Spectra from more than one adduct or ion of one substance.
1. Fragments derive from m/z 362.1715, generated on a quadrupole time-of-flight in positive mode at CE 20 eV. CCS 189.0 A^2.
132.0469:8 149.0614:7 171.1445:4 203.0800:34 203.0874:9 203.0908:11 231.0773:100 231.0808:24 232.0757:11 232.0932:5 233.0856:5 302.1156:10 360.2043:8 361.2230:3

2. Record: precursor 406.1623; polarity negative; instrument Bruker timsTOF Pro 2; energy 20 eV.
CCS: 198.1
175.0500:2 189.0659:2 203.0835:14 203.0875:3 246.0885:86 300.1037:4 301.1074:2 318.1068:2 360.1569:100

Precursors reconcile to 361.1642 from 362.1715 as [M+H]+; 361.1641 from 406.1623 as [M+HCOO]-.
Question: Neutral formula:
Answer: C18H23N3O5
Question: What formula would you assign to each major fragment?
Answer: from the [M+HCOO]- precursor, 360.1569 C18H22N3O5-; 246.0885 C12H12N3O3-; 203.0835 C11H11N2O2-
Question: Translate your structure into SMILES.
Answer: CCn1c(=O)c2ccccc2n(CC(=O)NCCC(=O)OC(C)C)c1=O
